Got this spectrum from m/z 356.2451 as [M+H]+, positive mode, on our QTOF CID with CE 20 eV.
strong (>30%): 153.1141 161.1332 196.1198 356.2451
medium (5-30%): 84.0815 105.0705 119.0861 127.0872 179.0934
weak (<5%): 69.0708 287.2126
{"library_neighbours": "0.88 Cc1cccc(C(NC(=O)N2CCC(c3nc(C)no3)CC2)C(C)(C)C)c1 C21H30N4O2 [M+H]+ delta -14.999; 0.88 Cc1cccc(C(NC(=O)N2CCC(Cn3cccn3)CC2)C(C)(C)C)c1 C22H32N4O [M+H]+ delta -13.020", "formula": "C20H29N5O", "fragments": "196.1198 C8H14N5O+; 179.0934 C8H11N4O+; 161.1332 C12H17+; 153.1141 C7H13N4+; 105.0705 C8H9+", "groups": "urea; benzene ring; piperidine", "smiles": "Cc1cccc(C(NC(=O)N2CCCC(n3cncn3)C2)C(C)(C)C)c1"}
